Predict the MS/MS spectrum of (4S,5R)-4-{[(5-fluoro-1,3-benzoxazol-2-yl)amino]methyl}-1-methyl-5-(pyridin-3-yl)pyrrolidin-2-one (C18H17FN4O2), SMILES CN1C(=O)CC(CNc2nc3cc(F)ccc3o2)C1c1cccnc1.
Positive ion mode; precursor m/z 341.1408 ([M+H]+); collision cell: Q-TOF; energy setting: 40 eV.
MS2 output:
'341.142': 15
'324.115': 4
'255.094': 5
'192.070': 4
'189.103': 8
'177.103': 48
'175.085': 5
'165.046': 100
'158.061': 6
'153.047': 5
'146.061': 26
'138.036': 7
'132.082': 17
'130.065': 20
'121.077': 6
'120.081': 5
'118.066': 28
'117.057': 12
'110.040': 5
'92.050': 6
CCS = 180.7
